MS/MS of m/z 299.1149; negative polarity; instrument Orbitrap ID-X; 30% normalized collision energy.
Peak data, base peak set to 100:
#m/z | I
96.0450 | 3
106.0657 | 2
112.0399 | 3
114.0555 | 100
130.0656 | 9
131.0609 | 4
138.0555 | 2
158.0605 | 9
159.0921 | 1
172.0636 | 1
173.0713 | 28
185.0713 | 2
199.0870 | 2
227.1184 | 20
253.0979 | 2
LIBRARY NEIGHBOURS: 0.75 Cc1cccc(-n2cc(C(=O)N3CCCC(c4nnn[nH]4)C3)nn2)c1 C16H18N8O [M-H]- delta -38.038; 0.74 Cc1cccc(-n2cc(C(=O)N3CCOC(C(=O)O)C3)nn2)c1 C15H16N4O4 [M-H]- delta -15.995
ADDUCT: [M-H]-
FORMULA: C15H16N4O3
FRAGMENTS: 114.0555 C5H8NO2-; 112.0399 C5H6NO2-
GROUPS: carboxylic acid; amide; benzene ring; pyrrolidine
SMILES: Cc1cccc(-n2cc(C(=O)N3CCC(C(=O)O)C3)nn2)c1
